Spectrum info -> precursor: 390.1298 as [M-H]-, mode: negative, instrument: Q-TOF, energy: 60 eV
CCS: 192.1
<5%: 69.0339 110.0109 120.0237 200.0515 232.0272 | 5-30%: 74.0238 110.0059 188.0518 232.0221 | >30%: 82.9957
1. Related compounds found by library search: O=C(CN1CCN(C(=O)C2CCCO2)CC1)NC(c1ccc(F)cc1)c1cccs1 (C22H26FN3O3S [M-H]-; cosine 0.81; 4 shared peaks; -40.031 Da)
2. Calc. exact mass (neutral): 391.1366
3. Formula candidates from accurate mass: C13H21F4N3O6 (+1.1 ppm), C19H22FN3O3S (+1.2 ppm), C16H29ClF3NS2 (-2.9 ppm), C12H27FN3O6PS (+7.3 ppm), C15H18FN9OS (+8.1 ppm); 123 CHNOPSFCl formulas within 10 ppm
4. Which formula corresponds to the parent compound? C19H22FN3O3S
5. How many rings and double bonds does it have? 10
6. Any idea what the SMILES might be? NC(=O)COC1CCN(CC(=O)NC(c2ccc(F)cc2)c2cccs2)C1
